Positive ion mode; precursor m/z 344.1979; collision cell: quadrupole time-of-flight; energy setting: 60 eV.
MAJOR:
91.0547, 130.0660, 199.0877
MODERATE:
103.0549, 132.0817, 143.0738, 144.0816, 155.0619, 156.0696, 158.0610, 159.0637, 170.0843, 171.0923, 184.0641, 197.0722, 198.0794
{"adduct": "[M+H]+", "neutral_mass": "343.1896", "precursor_ion": "C19H26N3O3+", "fragments": "199.0877 C12H11N2O+, 156.0696 C10H8N2+, 91.0547 C7H7+", "formula": "C19H25N3O3", "rdbe": "9", "groups": "amide; methoxy; benzene ring; pyrrolidine; pyrazole", "smiles": "COCC1CC(OC)CN1C(=O)c1cnn(-c2ccccc2C)c1C", "name": "4-[(2S,4S)-4-methoxy-2-(methoxymethyl)pyrrolidine-1-carbonyl]-5-methyl-1-(2-methylphenyl)-1H-pyrazole"}
